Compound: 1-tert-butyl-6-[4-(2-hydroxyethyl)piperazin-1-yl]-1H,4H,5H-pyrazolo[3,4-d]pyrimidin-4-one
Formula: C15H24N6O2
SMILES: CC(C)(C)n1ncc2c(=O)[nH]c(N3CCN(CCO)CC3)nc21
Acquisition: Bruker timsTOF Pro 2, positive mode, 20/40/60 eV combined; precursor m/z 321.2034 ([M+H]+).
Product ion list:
m/z	Relative intensity	annotation
88.0760	48	C4H10NO+
114.0920	29	C6H12NO+
122.0720	34
134.0363	30
135.0310	146	C5H3N4O+
136.0520	31
161.0467	64	C7H5N4O+
178.0736	848	C7H8N5O+
204.0889	253	C9H10N5O+
234.1358	62	C11H16N5O+
265.1418	287	C11H17N6O2+
321.2045	1000	C15H25N6O2+
